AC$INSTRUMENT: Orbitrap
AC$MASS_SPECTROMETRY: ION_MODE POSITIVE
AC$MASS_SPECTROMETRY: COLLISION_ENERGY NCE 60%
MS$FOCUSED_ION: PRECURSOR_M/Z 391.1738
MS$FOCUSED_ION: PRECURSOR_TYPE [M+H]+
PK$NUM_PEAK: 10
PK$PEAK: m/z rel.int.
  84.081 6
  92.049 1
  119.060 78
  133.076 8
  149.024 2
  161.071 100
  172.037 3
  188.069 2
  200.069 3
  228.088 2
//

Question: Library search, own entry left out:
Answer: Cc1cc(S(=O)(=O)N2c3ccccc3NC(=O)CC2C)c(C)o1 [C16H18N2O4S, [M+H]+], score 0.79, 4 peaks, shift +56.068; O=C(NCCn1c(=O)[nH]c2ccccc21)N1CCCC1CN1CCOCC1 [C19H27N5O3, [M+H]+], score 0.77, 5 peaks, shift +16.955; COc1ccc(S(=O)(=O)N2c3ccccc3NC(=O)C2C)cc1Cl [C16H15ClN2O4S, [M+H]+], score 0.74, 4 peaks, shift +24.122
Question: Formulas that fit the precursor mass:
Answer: C18H18N10O (0.0 ppm), C20H21F3N4O (-0.6 ppm), C13H30N2O9S (-1.7 ppm), C19H25F3O5 (+2.9 ppm); 52 CHNOPSFCl formulas within 5 ppm
Question: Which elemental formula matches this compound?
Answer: C20H21F3N4O
Question: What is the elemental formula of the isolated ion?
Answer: C20H22F3N4O+
Question: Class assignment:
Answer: Piperazines
Question: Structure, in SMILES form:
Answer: O=c1[nH]c2ccccc2n1CCN1CCN(c2cccc(C(F)(F)F)c2)CC1
Question: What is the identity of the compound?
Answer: Flibanserin
